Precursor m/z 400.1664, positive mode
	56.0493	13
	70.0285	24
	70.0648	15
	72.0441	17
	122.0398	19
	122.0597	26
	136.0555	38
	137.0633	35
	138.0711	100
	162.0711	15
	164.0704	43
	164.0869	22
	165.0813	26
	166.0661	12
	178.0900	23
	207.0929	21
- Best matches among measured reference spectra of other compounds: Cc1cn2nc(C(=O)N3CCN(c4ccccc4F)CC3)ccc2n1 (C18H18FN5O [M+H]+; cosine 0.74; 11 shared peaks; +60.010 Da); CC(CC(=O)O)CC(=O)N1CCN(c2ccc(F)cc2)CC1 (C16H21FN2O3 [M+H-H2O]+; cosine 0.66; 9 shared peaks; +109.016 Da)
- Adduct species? [M+H]+
- What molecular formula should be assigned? C21H22FN3O4
- Give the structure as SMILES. CC1(C)Oc2ccc(NC(=O)C(=O)N3CCN(c4ccc(F)cc4)CC3)cc2O1
- Instrument: Orbitrap ID-X
- Energy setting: NCE 60%
